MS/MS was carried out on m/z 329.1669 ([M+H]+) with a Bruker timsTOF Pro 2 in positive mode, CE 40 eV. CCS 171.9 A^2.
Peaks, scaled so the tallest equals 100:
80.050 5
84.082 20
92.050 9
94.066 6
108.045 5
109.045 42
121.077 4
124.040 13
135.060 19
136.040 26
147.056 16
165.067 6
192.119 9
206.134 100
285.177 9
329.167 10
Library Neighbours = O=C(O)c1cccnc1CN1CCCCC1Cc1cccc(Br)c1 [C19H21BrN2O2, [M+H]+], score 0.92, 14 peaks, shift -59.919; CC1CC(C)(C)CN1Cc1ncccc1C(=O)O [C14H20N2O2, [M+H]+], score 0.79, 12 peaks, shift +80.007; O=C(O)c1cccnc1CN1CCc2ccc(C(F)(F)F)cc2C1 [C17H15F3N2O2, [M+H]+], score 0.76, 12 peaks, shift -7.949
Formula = C19H21FN2O2
Smiles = c1(CN2CCCCC2Cc2ccccc2F)ncccc1C(=O)O
